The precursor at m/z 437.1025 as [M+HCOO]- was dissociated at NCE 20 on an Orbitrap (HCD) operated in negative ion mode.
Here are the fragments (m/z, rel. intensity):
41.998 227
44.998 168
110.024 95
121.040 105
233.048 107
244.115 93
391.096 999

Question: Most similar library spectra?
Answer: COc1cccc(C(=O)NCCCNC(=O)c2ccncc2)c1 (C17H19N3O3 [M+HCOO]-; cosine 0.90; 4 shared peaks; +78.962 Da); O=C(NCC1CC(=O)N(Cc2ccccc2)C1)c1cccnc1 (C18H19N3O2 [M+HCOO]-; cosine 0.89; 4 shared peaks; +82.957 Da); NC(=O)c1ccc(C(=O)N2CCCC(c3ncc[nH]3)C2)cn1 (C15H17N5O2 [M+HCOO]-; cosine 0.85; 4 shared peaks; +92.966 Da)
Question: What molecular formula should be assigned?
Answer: C21H17ClN4O2
Question: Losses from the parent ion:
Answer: CH2O2 (formic acid from the adduct) to 391.096
Question: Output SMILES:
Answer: c1ccc(Cl)cc1CNC(=O)c1cccn1Cc1nc(-c2ccccc2)no1
